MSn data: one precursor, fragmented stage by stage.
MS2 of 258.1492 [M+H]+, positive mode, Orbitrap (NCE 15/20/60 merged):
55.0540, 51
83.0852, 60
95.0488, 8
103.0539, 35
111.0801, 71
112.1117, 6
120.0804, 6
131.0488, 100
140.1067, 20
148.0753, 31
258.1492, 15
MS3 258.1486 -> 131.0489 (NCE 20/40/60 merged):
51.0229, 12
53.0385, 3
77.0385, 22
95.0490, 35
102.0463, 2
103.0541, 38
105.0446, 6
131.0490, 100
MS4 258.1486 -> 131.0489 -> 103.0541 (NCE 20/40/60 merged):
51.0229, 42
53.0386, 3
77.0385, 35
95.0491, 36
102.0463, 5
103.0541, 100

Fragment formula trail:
C16H20NO2+ -(C7H13NO)-> C9H7O+ -(CO)-> C8H7+
Formula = C16H19NO2
Smiles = CC1(C)CC(C(=O)NCc2coc3ccccc23)C1
